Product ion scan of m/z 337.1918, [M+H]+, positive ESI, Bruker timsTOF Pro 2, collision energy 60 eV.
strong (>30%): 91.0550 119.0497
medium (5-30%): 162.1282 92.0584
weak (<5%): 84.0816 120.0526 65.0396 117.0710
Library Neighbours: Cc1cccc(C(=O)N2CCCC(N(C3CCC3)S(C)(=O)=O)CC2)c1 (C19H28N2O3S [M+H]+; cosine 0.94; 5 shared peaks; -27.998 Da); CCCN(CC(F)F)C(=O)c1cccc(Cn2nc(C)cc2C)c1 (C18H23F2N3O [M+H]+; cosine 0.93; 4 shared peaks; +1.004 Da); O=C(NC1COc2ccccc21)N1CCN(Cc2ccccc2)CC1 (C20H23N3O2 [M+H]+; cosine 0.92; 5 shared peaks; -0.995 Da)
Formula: C21H24N2O2
Fragments: 162.1282 C11H16N+; 119.0497 C8H7O+; 91.0550 C7H7+; 84.0816 C5H10N+
Diagnostic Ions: 91.0550 = benzyl/tropylium, 84.0816 = tetrahydropyridinium (piperidine type)
Rdbe: 11
Name: 2-methyl-N-[2-oxo-2-(4-phenylpiperidin-1-yl)ethyl]benzamide
Smiles: C(=O)(CNC(=O)c1ccccc1C)N1CCC(c2ccccc2)CC1
